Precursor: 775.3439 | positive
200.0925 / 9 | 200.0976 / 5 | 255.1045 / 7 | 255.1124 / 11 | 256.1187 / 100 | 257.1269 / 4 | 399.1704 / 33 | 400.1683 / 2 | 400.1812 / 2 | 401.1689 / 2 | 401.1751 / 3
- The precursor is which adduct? [2M+Na]+
- Exact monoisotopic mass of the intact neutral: 376.1787
- Write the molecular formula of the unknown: C23H24N2O3
- Which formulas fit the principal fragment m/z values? 257.1269 C13H18N2NaO2+
- SMILES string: CC(Oc1cccc2ccccc12)C(=O)Nc1ccc(CC(=O)N(C)C)cc1
- What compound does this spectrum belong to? N-{4-[(dimethylcarbamoyl)methyl]phenyl}-2-(naphthalen-1-yloxy)propanamide
- Instrument: Bruker timsTOF Pro 2
- CE: 60 eV
- CCS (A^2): 274.2
